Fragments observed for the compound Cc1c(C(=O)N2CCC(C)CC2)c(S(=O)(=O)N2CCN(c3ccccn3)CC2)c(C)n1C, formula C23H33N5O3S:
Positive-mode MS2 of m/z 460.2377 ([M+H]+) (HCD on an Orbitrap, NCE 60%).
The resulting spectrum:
strong (>30%): 161.0947 [C9H11N3+] 119.0601 [C7H7N2+]
medium (5-30%): 126.0910 [C7H12NO+] 82.0648 [C5H8N+] 160.0868 [C9H10N3+] 168.0479 146.0711 [C8H8N3+] 200.0377 [C8H10NO3S+]
weak (<5%): 145.0759 [C9H9N2+] 133.0758 [C8H9N2+] 148.0869 [C8H10N3+] 121.0758 [C7H9N2+] 176.0813 125.0151 162.1023 [C9H12N3+] 83.0489 [C5H7O+]
